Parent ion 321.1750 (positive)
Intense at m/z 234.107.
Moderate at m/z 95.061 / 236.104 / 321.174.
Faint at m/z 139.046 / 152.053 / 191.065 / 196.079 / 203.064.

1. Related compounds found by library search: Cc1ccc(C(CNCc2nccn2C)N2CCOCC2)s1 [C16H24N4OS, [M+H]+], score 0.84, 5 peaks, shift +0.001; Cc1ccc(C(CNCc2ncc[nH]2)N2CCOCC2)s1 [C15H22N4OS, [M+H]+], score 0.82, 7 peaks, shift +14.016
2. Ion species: [M+H]+
3. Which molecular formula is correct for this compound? C16H24N4OS
4. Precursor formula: C16H25N4OS+
5. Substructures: tertiary amine; morpholine; thiophene; imidazole
6. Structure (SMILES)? CN(Cc1nccn1C)CC(c1cccs1)N1CCOCC1
7. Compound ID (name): methyl[(1-methyl-1H-imidazol-2-yl)methyl][2-(morpholin-4-yl)-2-(thiophen-2-yl)ethyl]amine
8. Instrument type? Bruker timsTOF Pro 2
9. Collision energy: 20 eV
10. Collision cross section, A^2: 170.8
